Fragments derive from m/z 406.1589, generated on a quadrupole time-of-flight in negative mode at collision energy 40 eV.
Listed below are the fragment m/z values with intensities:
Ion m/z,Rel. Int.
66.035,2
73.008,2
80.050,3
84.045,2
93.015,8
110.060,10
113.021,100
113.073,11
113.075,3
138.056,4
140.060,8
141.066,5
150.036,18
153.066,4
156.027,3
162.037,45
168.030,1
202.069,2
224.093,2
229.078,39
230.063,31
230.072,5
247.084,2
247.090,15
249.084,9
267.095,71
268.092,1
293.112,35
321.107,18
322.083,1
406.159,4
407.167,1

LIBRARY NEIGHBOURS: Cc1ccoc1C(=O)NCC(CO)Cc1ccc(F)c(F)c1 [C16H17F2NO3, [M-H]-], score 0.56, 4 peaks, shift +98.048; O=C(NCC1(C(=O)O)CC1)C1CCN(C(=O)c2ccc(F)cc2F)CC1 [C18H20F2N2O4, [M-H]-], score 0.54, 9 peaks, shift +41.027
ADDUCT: [M-H]-
CANDIDATE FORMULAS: C20H23F2N3O4 (+1.3 ppm), C16H28ClFN5O2P (+2.1 ppm), C11H29N5O9S (-5.9 ppm), C18H31ClFN3S2 (+7.3 ppm), C14H30FNO9S (+9.0 ppm); 130 CHNOPSFCl formulas within 10 ppm
FORMULA: C20H23F2N3O4
RDBE: 10
SMILES: CC(C)N1C(=O)CC(NC(=O)C2CCN(C(=O)c3ccc(F)cc3F)CC2)C1=O
